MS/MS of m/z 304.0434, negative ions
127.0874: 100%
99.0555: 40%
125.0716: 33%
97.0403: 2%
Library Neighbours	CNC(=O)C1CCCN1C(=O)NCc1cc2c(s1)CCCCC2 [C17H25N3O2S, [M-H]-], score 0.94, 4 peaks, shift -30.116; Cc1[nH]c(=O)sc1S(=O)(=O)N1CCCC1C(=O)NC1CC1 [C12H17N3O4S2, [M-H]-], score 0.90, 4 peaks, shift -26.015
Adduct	[M-H]-
Formula	C10H15N3O4S2
Fragments	127.0874 C6H11N2O-; 125.0716 C6H9N2O-; 99.0555 C4H7N2O-
Groups	amide, sulfonamide, pyrrolidine, thiazole
Smiles	c1(=O)[nH]c(C)c(S(=O)(=O)N2CCCC2C(=O)NC)s1
Instrument	Bruker timsTOF Pro 2
Collision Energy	60 eV
Ccs	162.6
